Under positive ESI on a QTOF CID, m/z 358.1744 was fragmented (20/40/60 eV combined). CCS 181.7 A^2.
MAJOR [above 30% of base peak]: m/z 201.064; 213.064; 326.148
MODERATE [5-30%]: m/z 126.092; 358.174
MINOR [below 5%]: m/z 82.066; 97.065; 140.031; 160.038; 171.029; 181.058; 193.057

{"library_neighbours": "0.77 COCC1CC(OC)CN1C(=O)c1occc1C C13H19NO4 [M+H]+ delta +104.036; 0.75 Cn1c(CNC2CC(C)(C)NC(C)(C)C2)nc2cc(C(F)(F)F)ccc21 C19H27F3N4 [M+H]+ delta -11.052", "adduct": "[M+H]+", "formula": "C17H22F3N3O2", "precursor_ion": "C17H23F3N3O2+", "smiles": "C(F)(F)(F)c1ccc2c(c1)nc(CNCC1(OC)CCOCC1)n2C"}
